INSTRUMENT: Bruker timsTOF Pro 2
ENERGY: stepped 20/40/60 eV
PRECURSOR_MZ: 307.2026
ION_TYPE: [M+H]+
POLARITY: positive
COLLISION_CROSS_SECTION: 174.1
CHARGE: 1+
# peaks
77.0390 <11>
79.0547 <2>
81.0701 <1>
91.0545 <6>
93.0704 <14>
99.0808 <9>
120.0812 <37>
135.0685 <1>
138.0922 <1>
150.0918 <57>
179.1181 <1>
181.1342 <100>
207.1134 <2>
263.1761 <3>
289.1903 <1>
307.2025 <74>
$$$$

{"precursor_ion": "C17H27N2O3+", "formula": "C17H26N2O3", "smiles": "COc1c(C)cnc(CN(C)C(=O)C2CCCOC2C)c1C", "name": "N-[(4-methoxy-3,5-dimethylpyridin-2-yl)methyl]-N,2-dimethyloxane-3-carboxamide"}
